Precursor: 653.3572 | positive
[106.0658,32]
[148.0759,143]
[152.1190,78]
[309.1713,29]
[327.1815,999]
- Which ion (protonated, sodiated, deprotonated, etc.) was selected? [2M+H]+
- Formula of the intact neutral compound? C18H22N4O2
- Annotated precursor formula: C36H45N8O4+
- MS2 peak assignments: 327.1815 C18H23N4O2+; 152.1190 C8H14N3+; 148.0759 C9H10NO+; 106.0658 C7H8N+
- Predicted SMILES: CC(=O)Nc1ccc(CC(=O)Nc2cc(C3CCCC3)[nH]n2)cc1
- Which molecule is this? N-(5-cyclopentyl-1H-pyrazol-3-yl)-2-(4-acetamidophenyl)acetamide
- Instrument: Bruker timsTOF Pro 2
- Energy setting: stepped 20/40/60 eV
- CCS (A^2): 248.5
